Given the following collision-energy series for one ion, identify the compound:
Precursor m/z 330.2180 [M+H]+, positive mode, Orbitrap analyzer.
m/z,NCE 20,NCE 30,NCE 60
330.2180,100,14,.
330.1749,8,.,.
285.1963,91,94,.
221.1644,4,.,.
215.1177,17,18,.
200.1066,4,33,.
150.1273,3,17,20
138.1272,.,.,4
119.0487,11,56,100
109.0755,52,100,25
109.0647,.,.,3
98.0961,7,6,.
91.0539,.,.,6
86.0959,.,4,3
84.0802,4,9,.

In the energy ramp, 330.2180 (C19H28N3O2+) starts as the base peak and 119.0487 (C8H7O+) ends as it.
Question: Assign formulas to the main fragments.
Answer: 285.1963 C18H25N2O+, 215.1177 C13H15N2O+, 200.1066 C13H14NO+, 150.1273 C10H16N+, 119.0487 C8H7O+, 109.0755 C6H9N2+
Question: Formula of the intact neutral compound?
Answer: C19H27N3O2
Question: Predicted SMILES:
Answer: Cc1ccc(C(=O)N2CCC(C(N)=O)(N3CCCCC3)CC2)cc1
